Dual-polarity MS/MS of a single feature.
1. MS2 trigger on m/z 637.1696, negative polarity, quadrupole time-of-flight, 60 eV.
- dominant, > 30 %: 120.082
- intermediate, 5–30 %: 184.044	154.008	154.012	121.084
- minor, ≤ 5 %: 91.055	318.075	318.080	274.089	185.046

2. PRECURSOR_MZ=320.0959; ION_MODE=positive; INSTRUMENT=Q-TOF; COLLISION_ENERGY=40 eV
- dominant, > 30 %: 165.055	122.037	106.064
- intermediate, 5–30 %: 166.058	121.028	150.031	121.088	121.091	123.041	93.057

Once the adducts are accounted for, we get 319.0884 from 637.1696 as [2M-H]-, 319.0886 from 320.0959 as [M+H]+.
1. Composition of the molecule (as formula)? C16H17NO4S
2. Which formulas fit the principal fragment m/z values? from the [M+H]+ precursor, 122.037 C7H6O2+; 121.088 C8H11N+; 121.028 C7H5O2+; 106.064 C7H8N+; 93.057 C6H7N+
3. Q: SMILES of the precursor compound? N(CC)(c1ccccc1)S(=O)(=O)c1cc(C(=O)O)ccc1C
4. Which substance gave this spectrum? 3-[ethyl(phenyl)sulfamoyl]-4-methylbenzoic acid
